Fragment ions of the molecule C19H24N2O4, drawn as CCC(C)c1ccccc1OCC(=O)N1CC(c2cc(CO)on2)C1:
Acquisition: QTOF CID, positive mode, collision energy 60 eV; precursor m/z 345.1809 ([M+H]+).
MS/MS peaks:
77.0392 468
79.0550 81
80.0503 155
91.0548 664
93.0707 41
94.0295 58
95.0607 58
96.0449 79
105.0708 70
107.0501 123
108.0452 163
121.0655 165
121.0765 33
123.0562 39
126.0558 999
135.0820 29
